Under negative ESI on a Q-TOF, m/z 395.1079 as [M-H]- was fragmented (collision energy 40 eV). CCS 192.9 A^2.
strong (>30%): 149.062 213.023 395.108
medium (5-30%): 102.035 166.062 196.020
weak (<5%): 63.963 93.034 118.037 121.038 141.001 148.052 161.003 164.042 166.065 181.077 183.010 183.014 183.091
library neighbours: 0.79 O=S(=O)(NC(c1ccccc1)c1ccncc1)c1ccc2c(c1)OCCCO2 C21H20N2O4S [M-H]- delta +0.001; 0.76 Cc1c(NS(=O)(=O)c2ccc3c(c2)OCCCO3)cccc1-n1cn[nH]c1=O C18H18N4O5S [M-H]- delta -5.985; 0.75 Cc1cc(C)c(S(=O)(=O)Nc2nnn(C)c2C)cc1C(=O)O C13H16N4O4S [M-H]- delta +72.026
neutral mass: 396.1144
candidate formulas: C21H20N2O4S (+2.0 ppm), C11H27ClFN4O4PS (-2.9 ppm), C13H27ClFO8P (+9.0 ppm); 182 CHNOPSFCl formulas within 10 ppm
formula: C21H20N2O4S
fragments: 213.023 C9H9O4S-; 183.091 C12H11N2-; 166.065 C12H8N-; 149.062 C9H9O2-; 148.052 C9H8O2-; 102.035 C7H4N-
smiles: O=S(=O)(NC(c1ccccc1)c1ccccn1)c1ccc2c(c1)OCCCO2
